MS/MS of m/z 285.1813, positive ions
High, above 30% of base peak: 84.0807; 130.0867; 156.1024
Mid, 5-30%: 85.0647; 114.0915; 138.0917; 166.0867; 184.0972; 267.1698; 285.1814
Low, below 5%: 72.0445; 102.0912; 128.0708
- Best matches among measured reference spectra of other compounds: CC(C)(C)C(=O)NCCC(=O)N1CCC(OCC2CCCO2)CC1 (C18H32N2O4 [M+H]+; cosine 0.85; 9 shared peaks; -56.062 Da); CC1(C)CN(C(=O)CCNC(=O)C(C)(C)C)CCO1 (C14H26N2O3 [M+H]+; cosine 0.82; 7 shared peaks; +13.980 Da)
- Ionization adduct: [M+H]+
- Candidate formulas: C14H24N2O4 (+1.5 ppm), C15H20N6 (-3.2 ppm), C9H25ClN6O2 (+4.5 ppm), C8H25N6O3P (+5.1 ppm), C14H24F4O (-8.1 ppm); 13 CHNOPSFCl formulas within 10 ppm
- Give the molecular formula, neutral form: C14H24N2O4
- formula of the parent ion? C14H25N2O4+
- Write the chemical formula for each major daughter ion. 156.1024 C8H14NO2+, 130.0867 C6H12NO2+, 84.0807 C5H10N+
- Substructure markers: 84.0807 = tetrahydropyridinium (piperidine type)
- SMILES: CC(C)(C)C(=O)NCCC(=O)N1CCCCC1C(=O)O
- Which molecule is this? 1-[3-(2,2-dimethylpropanamido)propanoyl]piperidine-2-carboxylic acid
- Instrument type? Bruker timsTOF Pro 2
- Collision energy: 20/40/60 eV combined
- CCS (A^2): 168.9
